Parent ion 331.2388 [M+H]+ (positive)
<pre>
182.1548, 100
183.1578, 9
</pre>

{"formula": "C20H30N2O2", "fragments": "182.1548 C11H20NO+", "smiles": "CCc1ccc(NC(=O)C(C)N2CCC3(CCOCC3)CC2)cc1", "name": "N-(4-ethylphenyl)-2-{3-oxa-9-azaspiro[5.5]undecan-9-yl}propanamide", "instrument": "Bruker timsTOF Pro 2", "collision_energy": "40 eV", "ccs": "192.5"}
